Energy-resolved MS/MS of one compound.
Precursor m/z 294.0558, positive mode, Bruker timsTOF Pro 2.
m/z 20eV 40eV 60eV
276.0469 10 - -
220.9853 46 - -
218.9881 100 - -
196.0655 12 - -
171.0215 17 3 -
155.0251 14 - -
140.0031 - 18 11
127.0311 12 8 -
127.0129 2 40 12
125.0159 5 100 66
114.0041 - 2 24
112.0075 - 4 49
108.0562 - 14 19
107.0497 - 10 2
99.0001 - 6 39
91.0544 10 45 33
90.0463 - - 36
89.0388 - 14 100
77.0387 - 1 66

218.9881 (C8H8ClO3S+) is most intense at low collision energy but is overtaken by 89.0388 (C7H5+) at high collision energy.
1. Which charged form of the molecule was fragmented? [M+H]+
2. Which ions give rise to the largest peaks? 276.0469 C11H15ClNO3S+; 218.9881 C8H8ClO3S+; 155.0251 C8H8ClO+; 127.0311 C7H8Cl+; 125.0159 C7H6Cl+; 91.0544 C7H7+; 90.0463 C7H6+; 89.0388 C7H5+
3. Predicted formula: C11H16ClNO4S
4. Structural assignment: COc1cc(C)c(Cl)cc1S(=O)(=O)NCC(C)O
5. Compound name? 5-chloro-N-(2-hydroxypropyl)-2-methoxy-4-methylbenzene-1-sulfonamide
